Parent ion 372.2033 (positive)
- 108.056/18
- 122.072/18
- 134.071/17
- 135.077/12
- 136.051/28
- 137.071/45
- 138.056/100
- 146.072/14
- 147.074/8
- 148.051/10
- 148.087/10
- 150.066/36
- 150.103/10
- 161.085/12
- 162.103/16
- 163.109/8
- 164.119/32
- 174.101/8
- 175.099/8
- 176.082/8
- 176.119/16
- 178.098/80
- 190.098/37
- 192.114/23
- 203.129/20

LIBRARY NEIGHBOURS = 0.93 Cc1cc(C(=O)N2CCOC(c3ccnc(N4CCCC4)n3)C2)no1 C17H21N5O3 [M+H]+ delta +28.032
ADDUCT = [M+H]+
CANDIDATE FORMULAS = C19H25N5O3 (+0.8 ppm), C12H30N5O6P (+7.1 ppm), C16H35Cl2N3S (+8.5 ppm); 49 CHNOPSFCl formulas within 10 ppm
FORMULA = C19H25N5O3
PRECURSOR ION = C19H26N5O3+
SMILES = CC(C)c1cc(C(=O)N2CCOC(c3ccnc(N4CCCC4)n3)C2)no1
INSTRUMENT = Bruker timsTOF Pro 2
COLLISION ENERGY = 60 eV
CCS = 191.2
